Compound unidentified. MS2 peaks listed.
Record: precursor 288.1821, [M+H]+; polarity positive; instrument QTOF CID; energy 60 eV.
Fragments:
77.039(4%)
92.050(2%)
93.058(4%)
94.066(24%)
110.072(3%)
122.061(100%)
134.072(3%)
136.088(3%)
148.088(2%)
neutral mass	287.1746
precursor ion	C15H22N5O+
fragments	134.072 C7H8N3+; 122.061 C7H8NO+; 94.066 C6H8N+; 93.058 C6H7N+; 77.039 C6H5+
formula	C15H21N5O
rdbe	8
groups	amide; piperidine
smiles	Cc1nc(C2CCCCN2C(=O)c2ccc(C)n2C)n[nH]1
